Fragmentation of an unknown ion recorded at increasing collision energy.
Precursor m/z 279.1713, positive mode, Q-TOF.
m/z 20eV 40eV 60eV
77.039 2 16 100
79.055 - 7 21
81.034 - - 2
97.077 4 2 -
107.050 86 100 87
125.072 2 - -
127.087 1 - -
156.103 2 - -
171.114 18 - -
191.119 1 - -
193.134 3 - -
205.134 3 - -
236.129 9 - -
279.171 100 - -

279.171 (C15H23N2O3+) dominates at low energy and 77.039 (C6H5+) at high energy.
adduct	[M+H]+
fragments	171.114 C8H15N2O2+; 107.050 C7H7O+; 79.055 C6H7+; 77.039 C6H5+
formula	C15H22N2O3
smiles	CCOCC(=O)N1CCN(Cc2cccc(O)c2)CC1
